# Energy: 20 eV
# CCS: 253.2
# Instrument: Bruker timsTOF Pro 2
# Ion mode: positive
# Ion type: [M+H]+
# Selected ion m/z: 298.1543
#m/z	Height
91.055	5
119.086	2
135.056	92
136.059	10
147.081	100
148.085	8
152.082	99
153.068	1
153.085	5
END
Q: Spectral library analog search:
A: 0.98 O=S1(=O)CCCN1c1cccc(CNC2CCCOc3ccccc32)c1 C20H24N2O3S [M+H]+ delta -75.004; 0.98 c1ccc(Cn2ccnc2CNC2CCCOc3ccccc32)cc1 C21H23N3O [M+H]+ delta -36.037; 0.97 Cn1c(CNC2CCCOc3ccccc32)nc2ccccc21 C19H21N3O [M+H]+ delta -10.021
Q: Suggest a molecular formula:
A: C17H19N3O2
Q: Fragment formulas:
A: 152.082 C7H10N3O+; 147.081 C10H11O+; 135.056 C7H7N2O+; 91.055 C7H7+
Q: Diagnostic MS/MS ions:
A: 91.055 = benzyl/tropylium
Q: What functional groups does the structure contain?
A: amide, benzene ring, pyrazole
Q: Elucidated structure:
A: O=C(NC1CCCOc2ccccc21)c1cc2n(n1)CCC2
